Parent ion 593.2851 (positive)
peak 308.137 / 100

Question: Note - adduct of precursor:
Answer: [2M+Na]+
Question: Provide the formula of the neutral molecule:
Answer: C16H19N3O2
Question: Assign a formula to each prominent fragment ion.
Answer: 308.137 C16H19N3NaO2+
Question: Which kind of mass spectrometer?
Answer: Bruker timsTOF Pro 2
Question: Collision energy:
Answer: stepped 20/40/60 eV
Question: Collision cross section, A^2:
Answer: 247.2
